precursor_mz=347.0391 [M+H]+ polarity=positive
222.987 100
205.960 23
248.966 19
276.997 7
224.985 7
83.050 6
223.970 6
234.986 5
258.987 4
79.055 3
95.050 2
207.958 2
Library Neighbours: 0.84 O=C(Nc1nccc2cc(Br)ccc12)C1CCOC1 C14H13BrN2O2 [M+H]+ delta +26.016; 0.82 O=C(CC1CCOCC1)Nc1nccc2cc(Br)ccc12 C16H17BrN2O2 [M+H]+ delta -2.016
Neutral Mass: 346.0317
Formula: C16H15BrN2O2
Fragments: 276.997 C12H10BrN2O+, 258.987 C12H8BrN2+, 248.966 C10H6BrN2O+, 234.986 C10H8BrN2+, 222.987 C9H8BrN2+, 205.960 C9H5BrN+, 83.050 C5H7O+
Rdbe: 10
Smiles: O=C(Nc1nccc2cc(Br)ccc12)C1CC12CCOC2
Instrument: Bruker timsTOF Pro 2
Collision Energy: 40 eV
Ccs: 171.0
